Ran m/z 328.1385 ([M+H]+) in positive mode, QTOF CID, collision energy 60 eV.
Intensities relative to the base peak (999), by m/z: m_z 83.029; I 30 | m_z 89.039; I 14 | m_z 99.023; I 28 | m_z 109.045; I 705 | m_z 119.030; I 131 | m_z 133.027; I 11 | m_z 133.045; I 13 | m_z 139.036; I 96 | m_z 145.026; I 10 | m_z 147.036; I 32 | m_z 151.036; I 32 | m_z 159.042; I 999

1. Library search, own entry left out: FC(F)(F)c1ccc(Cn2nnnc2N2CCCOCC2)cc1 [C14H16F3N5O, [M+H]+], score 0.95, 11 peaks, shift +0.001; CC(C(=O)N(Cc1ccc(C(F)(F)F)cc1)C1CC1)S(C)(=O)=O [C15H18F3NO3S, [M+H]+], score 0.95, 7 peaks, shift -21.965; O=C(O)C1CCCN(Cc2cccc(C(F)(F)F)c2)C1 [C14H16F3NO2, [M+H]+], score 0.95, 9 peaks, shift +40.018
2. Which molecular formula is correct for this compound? C14H16F3N5O
3. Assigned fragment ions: 159.042 C8H6F3+, 119.030 C8H4F+, 109.045 C7H6F+
4. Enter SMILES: FC(F)(F)c1cccc(Cn2nnnc2N2CCCOCC2)c1
